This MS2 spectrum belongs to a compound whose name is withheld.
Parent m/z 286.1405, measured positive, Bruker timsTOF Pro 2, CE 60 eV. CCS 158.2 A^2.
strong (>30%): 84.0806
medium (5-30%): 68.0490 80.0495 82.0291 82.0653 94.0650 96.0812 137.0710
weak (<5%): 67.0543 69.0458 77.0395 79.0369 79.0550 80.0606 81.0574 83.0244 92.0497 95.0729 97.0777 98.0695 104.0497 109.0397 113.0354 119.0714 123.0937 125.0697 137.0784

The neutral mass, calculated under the [M+H]+ assumption, is 286.1405 - 1.0073 = 285.1332 Da.
Of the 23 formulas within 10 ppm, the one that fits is C12H19N3O5 (+2.6 ppm, RDBE 5).
Top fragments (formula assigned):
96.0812 C6H10N+, loss of C6H10N2O5
95.0729 C6H9N+, loss of C6H11N2O5
94.0650 C6H8N+, loss of C6H12N2O5
84.0806 C5H10N+, loss of C7H10N2O5; tetrahydropyridinium (piperidine type)
82.0653 C5H8N+, loss of C7H12N2O5
82.0291 C4H4NO+, loss of C8H16N2O4
81.0574 C5H7N+, loss of C7H13N2O5
80.0495 C5H6N+, loss of C7H14N2O5
68.0490 C4H6N+, loss of C8H14N2O5
Here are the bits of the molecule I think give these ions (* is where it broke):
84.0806 *C1CCCN(*)C1
82.0653 *C1CCCN(*)C1
81.0574 *C1CCCN(*)C1
80.0495 *C1CCCN(*)C1
Taken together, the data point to Cc1nn(CC(=O)N2CCCC(OCCO)C2)c(=O)o1 (C12H19N3O5).
